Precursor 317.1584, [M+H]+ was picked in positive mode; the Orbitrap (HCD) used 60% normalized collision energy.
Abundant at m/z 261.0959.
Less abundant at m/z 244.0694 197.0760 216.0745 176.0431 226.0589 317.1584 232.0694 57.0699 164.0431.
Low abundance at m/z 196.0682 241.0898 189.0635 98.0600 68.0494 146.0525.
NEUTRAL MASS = 316.1511
PRECURSOR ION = C14H20F3N4O+
FRAGMENTS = 261.0959 C10H12F3N4O+, 244.0694 C10H9F3N3O+, 226.0589 C10H7F3N3+, 216.0745 C9H9F3N3+, 176.0431 C6H5F3N3+
NEUTRAL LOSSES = C4H8 (butene) to 261.0959
DIAGNOSTIC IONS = 57.0699 = butyl cation
FORMULA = C14H19F3N4O
RDBE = 6
GROUPS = amide, aniline nitrogen, pyrrolidine, pyrimidine, trifluoromethyl
SMILES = CC(C)(C)NC(=O)C1CCN(c2cc(C(F)(F)F)ncn2)C1
